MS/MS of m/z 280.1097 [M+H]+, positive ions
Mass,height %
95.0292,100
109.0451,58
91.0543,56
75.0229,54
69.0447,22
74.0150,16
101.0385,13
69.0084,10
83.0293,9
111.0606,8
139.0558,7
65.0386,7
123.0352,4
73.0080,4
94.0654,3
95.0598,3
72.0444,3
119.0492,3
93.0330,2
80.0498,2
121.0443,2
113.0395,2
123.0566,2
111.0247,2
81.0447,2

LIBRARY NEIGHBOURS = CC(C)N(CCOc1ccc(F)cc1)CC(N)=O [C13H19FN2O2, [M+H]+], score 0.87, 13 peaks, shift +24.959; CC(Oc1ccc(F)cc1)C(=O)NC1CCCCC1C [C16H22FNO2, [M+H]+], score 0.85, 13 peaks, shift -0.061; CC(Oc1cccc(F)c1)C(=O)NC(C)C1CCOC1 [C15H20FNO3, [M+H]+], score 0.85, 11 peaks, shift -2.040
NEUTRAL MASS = 279.1019
CANDIDATE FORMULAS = C8H17F4N3OS (-1.5 ppm), C13H14FN3O3 (+1.8 ppm), C9H13N9S (+3.4 ppm), C11H19FNO4P (-4.1 ppm); 25 CHNOPSFCl formulas within 10 ppm
FORMULA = C13H14FN3O3
FRAGMENTS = 109.0451 C7H6F+, 95.0292 C6H4F+, 91.0543 C7H7+, 75.0229 C6H3+, 69.0447 C3H5N2+
SMILES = CCc1nonc1NC(=O)C(C)Oc1ccccc1F
INSTRUMENT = Bruker timsTOF Pro 2
COLLISION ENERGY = 60 eV
CCS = 158.0
